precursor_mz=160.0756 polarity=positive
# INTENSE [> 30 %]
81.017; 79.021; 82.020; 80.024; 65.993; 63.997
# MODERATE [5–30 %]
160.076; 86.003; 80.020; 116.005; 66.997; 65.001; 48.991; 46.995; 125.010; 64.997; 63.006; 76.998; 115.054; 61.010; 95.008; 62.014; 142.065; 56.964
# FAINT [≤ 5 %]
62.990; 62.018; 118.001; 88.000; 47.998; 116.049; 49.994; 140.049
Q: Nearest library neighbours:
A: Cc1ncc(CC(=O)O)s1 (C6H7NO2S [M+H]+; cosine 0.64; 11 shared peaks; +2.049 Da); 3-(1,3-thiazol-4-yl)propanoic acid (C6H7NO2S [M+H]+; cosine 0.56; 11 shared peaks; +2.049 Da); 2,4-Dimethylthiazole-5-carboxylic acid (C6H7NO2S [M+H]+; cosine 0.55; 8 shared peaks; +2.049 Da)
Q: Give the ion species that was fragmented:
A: [M+H-H2O]+
Q: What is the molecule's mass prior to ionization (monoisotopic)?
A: 177.0790
Q: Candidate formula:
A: C10H11NO2
Q: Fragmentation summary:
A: 142.065 C10H8N+; 115.054 C9H7+
Q: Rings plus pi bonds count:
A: 6
Q: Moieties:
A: carboxylic acid; secondary amine; benzene ring
Q: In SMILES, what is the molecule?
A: O=C(O)c1cccc2c1CCNC2
Q: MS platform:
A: Orbitrap ID-X
Q: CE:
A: merged NCE 20/45/60
